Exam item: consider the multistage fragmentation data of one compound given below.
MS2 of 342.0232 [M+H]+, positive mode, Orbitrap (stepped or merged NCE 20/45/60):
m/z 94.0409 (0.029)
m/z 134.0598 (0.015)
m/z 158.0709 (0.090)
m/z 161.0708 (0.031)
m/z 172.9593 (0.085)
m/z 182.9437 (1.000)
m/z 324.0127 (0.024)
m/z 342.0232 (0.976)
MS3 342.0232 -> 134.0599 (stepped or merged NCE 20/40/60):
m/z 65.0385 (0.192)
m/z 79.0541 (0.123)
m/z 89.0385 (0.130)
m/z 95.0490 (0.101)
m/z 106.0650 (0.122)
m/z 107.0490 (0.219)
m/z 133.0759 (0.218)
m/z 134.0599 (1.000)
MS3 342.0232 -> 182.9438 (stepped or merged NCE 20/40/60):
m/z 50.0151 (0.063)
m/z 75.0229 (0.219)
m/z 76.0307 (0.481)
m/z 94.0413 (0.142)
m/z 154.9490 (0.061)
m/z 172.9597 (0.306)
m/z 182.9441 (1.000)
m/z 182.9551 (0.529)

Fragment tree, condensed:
C16H13BrN3O+ -(C9H9N3)-> C7H4BrO+
Q: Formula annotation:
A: C16H12BrN3O
Q: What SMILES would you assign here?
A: O=C(Nc1ccc(-c2ccn[nH]2)cc1)c1ccc(Br)cc1
